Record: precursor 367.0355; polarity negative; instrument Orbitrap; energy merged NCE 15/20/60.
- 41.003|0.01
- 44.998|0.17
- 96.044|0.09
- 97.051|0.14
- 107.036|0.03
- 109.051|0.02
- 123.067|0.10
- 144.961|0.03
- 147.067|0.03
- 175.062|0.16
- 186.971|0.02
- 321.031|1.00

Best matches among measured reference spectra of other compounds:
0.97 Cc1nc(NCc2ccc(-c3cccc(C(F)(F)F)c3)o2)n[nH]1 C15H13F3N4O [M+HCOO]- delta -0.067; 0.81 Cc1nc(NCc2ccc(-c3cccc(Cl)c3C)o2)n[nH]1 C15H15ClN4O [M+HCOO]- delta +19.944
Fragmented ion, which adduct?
[M+HCOO]-
Identify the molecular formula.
C14H12Cl2N4O
Peak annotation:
321.031 C14H11Cl2N4O-, 175.062 C8H7N4O-, 97.051 C3H5N4-
Determine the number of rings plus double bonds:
10
Structure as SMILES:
Cc1nc(NCc2ccc(-c3cc(Cl)cc(Cl)c3)o2)n[nH]1
